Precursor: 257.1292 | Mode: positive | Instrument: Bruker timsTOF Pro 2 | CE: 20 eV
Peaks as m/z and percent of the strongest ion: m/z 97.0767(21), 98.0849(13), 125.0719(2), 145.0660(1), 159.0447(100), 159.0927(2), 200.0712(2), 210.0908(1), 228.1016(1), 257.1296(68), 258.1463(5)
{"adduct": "[M+H-CH3OH]+", "formula": "C16H20N2O3", "smiles": "COCc1c(C(=O)N2CCNCC2C)oc2ccccc12"}
